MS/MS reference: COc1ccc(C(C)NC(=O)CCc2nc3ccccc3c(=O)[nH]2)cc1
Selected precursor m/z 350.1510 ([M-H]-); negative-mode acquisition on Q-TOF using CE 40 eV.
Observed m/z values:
120.0449=106
134.0605=61 C8H8NO-
144.0328=57 C8H4N2O-
158.0483=36 C9H6N2O-
171.0563=999 C10H7N2O-
173.0718=122 C10H9N2O-
199.0511=419 C11H7N2O2-
350.1501=73 C20H20N3O3-
Collision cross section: 187.2
